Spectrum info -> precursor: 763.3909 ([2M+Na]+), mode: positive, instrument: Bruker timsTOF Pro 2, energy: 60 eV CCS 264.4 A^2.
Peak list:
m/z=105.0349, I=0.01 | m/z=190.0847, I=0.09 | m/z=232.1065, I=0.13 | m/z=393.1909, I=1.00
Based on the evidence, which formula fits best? C20H26N4O3
Propose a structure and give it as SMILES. n1oc(C2CCCN2C(=O)C(C)C)nc1C(C)(C)NC(=O)c1ccccc1
Compound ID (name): N-(2-{5-[1-(2-methylpropanoyl)pyrrolidin-2-yl]-1,2,4-oxadiazol-3-yl}propan-2-yl)benzamide
